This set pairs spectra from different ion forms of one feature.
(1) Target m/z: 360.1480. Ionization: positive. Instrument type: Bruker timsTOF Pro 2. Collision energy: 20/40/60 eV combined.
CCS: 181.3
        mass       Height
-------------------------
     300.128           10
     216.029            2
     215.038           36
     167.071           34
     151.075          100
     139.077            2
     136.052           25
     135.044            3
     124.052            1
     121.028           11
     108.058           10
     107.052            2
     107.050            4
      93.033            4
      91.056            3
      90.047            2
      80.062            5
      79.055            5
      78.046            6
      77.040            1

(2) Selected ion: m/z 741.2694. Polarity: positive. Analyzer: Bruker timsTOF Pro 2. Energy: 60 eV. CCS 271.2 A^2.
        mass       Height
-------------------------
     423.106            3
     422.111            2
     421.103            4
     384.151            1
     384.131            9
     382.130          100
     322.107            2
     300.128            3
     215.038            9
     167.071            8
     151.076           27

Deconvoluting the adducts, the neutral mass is 359.1407 from 360.1480 as [M+H]+, 359.1401 from 741.2694 as [2M+Na]+.
Q: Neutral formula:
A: C16H25NO6S
Q: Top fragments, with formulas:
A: from the [2M+Na]+ precursor, 382.130 C16H25NNaO6S+; 215.038 C9H11O4S+; 151.076 C9H11O2+
Q: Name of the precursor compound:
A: methyl 2-(4,5-dimethoxy-2-methylbenzenesulfonamido)-2-methylpentanoate
Q: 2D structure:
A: CCCC(C)(NS(=O)(=O)c1cc(OC)c(OC)cc1C)C(=O)OC
